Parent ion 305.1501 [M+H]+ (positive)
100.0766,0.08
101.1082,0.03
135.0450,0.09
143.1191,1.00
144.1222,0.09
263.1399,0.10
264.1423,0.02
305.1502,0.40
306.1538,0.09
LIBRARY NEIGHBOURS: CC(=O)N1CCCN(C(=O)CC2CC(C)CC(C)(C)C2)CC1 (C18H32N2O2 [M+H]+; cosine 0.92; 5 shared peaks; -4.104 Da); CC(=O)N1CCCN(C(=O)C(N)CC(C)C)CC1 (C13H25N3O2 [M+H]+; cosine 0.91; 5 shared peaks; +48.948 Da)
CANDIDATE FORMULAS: C16H20N2O4 (+1.7 ppm), C14H22F2N2OS (+2.4 ppm), C14H25FN2S2 (-4.9 ppm); 29 CHNOPSFCl formulas within 10 ppm
FORMULA: C16H20N2O4
FRAGMENTS: 263.1399 C14H19N2O3+, 143.1191 C7H15N2O+, 135.0450 C8H7O2+
DIAGNOSTIC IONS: 135.0450 = methylenedioxybenzyl or methoxybenzoyl
SMILES: CC(=O)N1CCCN(C(=O)Cc2ccc3c(c2)OCO3)CC1
INSTRUMENT: Bruker timsTOF Pro 2
COLLISION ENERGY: 20 eV
CCS: 166.9
